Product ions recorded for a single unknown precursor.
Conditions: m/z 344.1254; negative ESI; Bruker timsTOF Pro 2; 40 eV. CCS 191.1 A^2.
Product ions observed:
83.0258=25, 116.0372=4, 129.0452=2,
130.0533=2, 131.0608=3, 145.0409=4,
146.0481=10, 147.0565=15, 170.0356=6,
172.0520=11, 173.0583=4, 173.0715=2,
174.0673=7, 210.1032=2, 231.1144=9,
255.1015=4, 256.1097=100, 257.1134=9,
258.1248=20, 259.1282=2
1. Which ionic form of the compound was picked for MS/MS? [M-H]-
2. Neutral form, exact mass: 345.1325
3. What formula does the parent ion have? C17H18N3O5-
4. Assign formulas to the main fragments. 258.1248 C14H16N3O2-, 256.1097 C14H14N3O2-, 83.0258 C3H3N2O-
5. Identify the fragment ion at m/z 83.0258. C3H3N2O-
6. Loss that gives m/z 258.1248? C3H2O3
7. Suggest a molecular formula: C17H19N3O5
8. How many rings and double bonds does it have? 10
9. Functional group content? carboxylic acid, amide, benzene ring
10. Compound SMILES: Cc1nc(-c2cccc(C(=O)N(CC(=O)O)C3CCOCC3)c2)no1
11. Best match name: 2-{1-[3-(5-methyl-1,2,4-oxadiazol-3-yl)phenyl]-N-(oxan-4-yl)formamido}acetic acid
